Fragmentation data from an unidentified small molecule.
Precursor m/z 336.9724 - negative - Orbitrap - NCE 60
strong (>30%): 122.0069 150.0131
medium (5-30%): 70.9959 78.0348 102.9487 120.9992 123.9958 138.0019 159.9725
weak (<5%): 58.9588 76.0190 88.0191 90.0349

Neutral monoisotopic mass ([M-H]-): 336.9724 + 1.0073 = 337.9797 Da
55 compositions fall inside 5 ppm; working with C13H8Cl2N4OS (+0.3 ppm; RDBE 11).
Annotated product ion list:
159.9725 C6H4Cl2N-, loss of C7H3N3OS
150.0131 C6H4N3S-, loss of C7H3Cl2NO
123.9958 C6H3ClN-, loss of C7H4ClN3OS
88.0191 C6H2N-, loss of C7H5Cl2N3OS
Fragment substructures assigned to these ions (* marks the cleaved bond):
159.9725 *Nc1ccc(Cl)c(Cl)c1
150.0131 *Nc1ccc2nnsc2c1
On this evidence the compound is BTdCPU (C13H8Cl2N4OS), SMILES O=C(Nc1ccc(Cl)c(Cl)c1)Nc1ccc2nnsc2c1.
